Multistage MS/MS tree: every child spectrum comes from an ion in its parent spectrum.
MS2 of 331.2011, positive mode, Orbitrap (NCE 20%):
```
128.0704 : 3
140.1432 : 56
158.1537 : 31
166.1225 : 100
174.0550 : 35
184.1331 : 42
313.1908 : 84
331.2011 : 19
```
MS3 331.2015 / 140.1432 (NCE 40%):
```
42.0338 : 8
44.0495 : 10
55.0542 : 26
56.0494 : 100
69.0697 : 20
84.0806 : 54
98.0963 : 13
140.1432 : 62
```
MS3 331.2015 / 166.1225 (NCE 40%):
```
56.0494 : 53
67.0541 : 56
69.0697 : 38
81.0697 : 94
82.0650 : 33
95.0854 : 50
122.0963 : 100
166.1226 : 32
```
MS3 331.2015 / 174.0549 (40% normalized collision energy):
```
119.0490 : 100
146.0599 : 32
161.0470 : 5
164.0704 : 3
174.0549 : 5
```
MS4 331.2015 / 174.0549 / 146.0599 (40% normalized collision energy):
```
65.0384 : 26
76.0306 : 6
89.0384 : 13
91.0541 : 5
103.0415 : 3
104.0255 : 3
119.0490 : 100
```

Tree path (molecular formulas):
C19H27N2O3+, minus C10H9NO3 gives C9H18N+
C19H27N2O3+, minus C9H11NO2 gives C10H16NO+
C19H27N2O3+, minus C9H19NO gives C10H8NO2+, minus CO gives C9H8NO+
Adduct	[M+H]+
Formula	C19H26N2O3
Class	Indoles and derivatives / Indolecarboxylic acids and derivatives
Smiles	COc1ccc2[nH]c(C(=O)N3CCC(CC(C)(C)O)CC3)cc2c1
